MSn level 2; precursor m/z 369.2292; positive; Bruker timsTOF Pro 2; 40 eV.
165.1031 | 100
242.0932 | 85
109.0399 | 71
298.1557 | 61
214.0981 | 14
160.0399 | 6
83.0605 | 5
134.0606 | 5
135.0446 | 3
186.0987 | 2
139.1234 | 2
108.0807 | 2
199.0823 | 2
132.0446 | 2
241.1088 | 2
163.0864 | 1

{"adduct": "[M+H]+", "candidate_formulas": "C18H29FN4O3 (-1.2 ppm), C21H28N4O2 (+1.9 ppm), C18H32ClF3N2 (+3.6 ppm), C16H29ClN8 (+4.2 ppm), C14H33FN6S2 (+7.4 ppm); 41 CHNOPSFCl formulas within 10 ppm", "formula": "C21H28N4O2", "fragments": "298.1557 C17H20N3O2+; 242.0932 C13H12N3O2+; 214.0981 C12H12N3O+; 165.1031 C9H13N2O+; 109.0399 C5H5N2O+", "smiles": "CCC(C)n1ncc(C(=O)Nc2cc(C(=O)NCC3CC3)ccc2C)c1C"}
